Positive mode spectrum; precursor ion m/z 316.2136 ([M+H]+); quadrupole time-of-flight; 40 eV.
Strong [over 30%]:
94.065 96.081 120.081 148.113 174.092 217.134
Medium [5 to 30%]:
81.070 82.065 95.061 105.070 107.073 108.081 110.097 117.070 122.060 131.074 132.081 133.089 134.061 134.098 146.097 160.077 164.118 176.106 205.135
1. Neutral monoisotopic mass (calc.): 315.2059
2. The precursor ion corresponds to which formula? C17H26N5O+
3. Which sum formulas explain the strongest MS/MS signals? 217.134 C13H17N2O+, 174.092 C11H12NO+, 148.113 C10H14N+
4. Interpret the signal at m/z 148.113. C10H14N+
5. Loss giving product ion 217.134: C4H9N3
6. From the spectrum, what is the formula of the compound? C17H25N5O
7. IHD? 8
8. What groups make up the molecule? amide; tertiary amine; piperidine; pyrazole
9. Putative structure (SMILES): CNC(=O)c1ccc(C2CCCCN2CCn2cccn2)n1C
